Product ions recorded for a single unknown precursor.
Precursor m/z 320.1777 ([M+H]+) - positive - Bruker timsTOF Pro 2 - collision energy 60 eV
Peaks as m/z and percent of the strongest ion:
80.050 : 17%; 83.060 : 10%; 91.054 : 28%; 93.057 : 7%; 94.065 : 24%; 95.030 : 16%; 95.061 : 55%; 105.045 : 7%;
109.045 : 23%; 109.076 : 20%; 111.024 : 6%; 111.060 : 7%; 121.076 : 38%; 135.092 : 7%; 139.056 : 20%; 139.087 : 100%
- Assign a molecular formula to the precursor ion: C17H23FN3O2+
- m/z 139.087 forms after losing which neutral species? C10H12FNO
- Anything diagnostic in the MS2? 109.045 = fluorobenzyl
- what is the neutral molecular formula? C17H22FN3O2
- Groups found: alcohol; tertiary amine; benzene ring; pyrrolidine; pyrazole; aryl fluoride
- 2D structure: Cn1cc(C2CN(CCOc3ccccc3F)CC2CO)cn1
